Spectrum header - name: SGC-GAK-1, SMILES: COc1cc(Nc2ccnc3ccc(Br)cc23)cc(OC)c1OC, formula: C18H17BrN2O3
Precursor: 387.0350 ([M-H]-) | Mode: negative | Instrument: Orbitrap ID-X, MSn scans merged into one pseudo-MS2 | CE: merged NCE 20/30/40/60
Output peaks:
s [above 30% of base peak]: 284.9660; 312.9607; 356.9867; 372.0100; 387.0336. m [5-30%]: 78.9188; 313.9687.
